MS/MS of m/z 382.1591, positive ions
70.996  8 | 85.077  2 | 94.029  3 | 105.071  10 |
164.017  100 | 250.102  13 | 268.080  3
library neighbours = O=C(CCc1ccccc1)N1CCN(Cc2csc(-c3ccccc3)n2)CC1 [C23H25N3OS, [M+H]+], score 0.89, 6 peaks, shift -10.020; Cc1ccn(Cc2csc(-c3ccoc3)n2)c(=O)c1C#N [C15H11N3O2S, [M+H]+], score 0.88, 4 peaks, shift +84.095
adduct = [M+H]+
formula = C21H23N3O2S
rdbe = 12
groups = amide; tertiary amine; benzene ring; piperazine; furan; thiazole
smiles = Cc1ccccc1CC(=O)N1CCN(Cc2csc(-c3ccoc3)n2)CC1
instrument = Bruker timsTOF Pro 2
collision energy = 40 eV
ccs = 192.1
